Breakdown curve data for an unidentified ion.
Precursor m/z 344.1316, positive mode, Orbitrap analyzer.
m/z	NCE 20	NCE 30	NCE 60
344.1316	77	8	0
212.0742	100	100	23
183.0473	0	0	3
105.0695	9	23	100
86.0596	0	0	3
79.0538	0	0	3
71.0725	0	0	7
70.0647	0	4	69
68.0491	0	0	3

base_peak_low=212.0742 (C10H14NO2S+); base_peak_high=105.0695 (C8H9+)
adduct	[M+H]+
fragments	212.0742 C10H14NO2S+; 105.0695 C8H9+; 70.0647 C4H8N+
formula	C19H21NO3S
smiles	Cc1cccc(CC(=O)N2CCC(S(=O)(=O)c3ccccc3)C2)c1
